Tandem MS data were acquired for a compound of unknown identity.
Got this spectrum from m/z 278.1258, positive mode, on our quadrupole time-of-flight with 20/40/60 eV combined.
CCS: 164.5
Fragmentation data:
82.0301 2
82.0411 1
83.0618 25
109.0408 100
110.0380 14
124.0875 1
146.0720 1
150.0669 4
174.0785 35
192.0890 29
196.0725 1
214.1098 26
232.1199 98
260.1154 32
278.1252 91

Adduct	[M+H]+
Formula	C12H15N5O3
Smiles	Cn1cc(C(=O)Nc2ccn(C(C)(C)C(=O)O)n2)cn1
